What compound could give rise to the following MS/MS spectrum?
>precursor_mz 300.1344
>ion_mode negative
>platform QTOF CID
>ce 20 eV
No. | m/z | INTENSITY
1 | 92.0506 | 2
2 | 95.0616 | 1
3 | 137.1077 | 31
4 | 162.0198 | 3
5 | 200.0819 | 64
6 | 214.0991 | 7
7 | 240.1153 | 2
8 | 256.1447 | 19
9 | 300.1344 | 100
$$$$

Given [M-H]-, one obtains M = 300.1344 + 1.0073 = 301.1417 Da.
The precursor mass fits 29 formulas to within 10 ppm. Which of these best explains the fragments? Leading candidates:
C10H20N7O2P +0.2 ppm, 100%
C12H23F3NO2P -0.6 ppm, 95%
C9H16FN9O2 +1.9 ppm, 98%
C16H19N3O3 -3.2 ppm, 100%
C14H24NO4P -8.7 ppm, 98%
Result: C16H19N3O3 (-3.2 ppm, RDBE 9). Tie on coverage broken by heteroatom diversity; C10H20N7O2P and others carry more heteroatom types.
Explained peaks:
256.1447 C15H18N3O-, loss of carbon dioxide (CO2)
214.0991 C12H12N3O-, loss of C4H6O2
200.0819 C11H10N3O-, loss of C5H8O2
137.1077 C8H13N2-, loss of C8H5NO3
Fragment-to-structure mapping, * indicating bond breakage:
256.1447 *c1cccc(NC(=O)c2cnn(CC(C)C)c2C)c1
214.0991 *Cn1ncc(C(=O)Nc2cccc(*)c2)c1C
200.0819 *c1cccc(NC(=O)c2cnn(*)c2C)c1
137.1077 *c1cnn(CC(C)C)c1C
The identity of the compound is Cc1c(C(=O)Nc2cccc(C(=O)O)c2)cnn1CC(C)C, formula C16H19N3O3.
